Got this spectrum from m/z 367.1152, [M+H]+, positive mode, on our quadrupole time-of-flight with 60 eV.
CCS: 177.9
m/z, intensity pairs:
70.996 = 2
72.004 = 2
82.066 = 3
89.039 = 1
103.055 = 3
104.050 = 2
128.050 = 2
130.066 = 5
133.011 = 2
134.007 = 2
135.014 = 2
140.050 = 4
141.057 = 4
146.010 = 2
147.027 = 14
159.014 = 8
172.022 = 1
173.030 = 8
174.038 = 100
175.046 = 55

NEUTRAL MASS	366.1072
PRECURSOR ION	C17H23N2O3S2+
FRAGMENTS	175.046 C10H9NS+, 174.038 C10H8NS+
FORMULA	C17H22N2O3S2
RDBE	8
GROUPS	sulfonamide, benzene ring, piperidine, thiazole
SMILES	CCOC1CCCN(S(=O)(=O)c2cccc(-c3nc(C)cs3)c2)C1
